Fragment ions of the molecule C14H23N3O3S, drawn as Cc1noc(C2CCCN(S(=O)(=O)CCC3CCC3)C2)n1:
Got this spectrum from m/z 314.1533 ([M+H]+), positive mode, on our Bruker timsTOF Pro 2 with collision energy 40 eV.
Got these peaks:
82.066 21 C5H8N+
83.024 12 C3H3N2O+
84.081 27 C5H10N+
112.022 15 C5H6NS+
139.087 100 C7H11N2O+
166.098 30 C8H12N3O+
168.114 42 C8H14N3O+
196.054 16 C8H10N3OS+
Ion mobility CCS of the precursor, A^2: 171.9
